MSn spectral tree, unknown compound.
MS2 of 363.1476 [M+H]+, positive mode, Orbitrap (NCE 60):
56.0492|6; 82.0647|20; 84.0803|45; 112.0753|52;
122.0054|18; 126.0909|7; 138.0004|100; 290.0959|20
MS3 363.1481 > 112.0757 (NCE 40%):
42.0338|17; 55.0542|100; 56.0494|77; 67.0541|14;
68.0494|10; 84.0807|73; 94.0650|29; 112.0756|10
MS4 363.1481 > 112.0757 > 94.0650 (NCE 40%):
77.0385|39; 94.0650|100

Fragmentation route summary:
C17H23N4O3S+ -(C11H13N3O2S)-> C6H10NO+ -(H2O)-> C6H8N+
Q: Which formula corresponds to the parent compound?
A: C17H22N4O3S
Q: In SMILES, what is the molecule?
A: CCC(=O)NCc1ccc(-c2noc(C3CCN(C(C)=O)CC3)n2)s1
Q: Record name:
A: N-({5-[5-(1-ACETYLPIPERIDIN-4-YL)-1,2,4-OXADIAZOL-3-YL]THIOPHEN-2-YL}METHYL)PROPANAMIDE
